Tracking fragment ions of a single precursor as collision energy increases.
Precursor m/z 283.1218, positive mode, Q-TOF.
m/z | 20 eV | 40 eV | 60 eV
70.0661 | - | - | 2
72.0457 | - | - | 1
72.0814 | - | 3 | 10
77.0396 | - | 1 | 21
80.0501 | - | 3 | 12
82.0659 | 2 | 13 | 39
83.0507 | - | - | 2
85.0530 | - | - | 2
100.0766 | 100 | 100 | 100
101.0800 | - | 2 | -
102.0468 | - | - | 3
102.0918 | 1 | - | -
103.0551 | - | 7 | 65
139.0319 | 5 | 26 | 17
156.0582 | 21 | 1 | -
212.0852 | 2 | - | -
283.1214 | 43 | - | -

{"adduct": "[M+H]+", "formula": "C14H19ClN2O2", "name": "(2R,3S)-N-[2-(2-chlorophenyl)ethyl]-2-methylmorpholine-3-carboxamide", "smiles": "CC1OCCNC1C(=O)NCCc1ccccc1Cl"}
